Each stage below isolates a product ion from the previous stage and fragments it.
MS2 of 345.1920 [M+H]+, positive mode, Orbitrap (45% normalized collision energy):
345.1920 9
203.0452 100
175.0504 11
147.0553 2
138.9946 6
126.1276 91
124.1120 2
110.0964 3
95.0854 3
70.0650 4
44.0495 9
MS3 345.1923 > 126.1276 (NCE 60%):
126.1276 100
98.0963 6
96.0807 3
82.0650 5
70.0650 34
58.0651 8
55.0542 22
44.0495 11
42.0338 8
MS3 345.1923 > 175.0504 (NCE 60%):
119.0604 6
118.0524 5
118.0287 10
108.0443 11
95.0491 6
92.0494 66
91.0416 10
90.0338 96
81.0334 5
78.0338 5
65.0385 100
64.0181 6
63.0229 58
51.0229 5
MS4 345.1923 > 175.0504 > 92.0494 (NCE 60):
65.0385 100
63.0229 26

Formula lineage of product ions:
C18H25N4O3+ -(C10H9N3O3)-> C8H16N+
C18H25N4O3+ -(C9H18N2O)-> C9H7N2O2+ -(C3HNO2)-> C6H6N+
What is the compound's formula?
C18H24N4O3
Structure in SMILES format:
c1c(C(=O)NCCC2CCN(C)CC2)ccc2c1NC(=O)CNC2=O
